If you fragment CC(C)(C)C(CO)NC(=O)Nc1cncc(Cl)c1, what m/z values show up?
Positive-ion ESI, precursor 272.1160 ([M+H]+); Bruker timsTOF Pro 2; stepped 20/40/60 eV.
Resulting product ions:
91.029 ... 3
93.045 ... 13
99.995 ... 2
111.995 ... 4
118.123 ... 17
119.024 ... 11
129.022 ... 46
155.001 ... 100
272.117 ... 24
CCS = 167.7
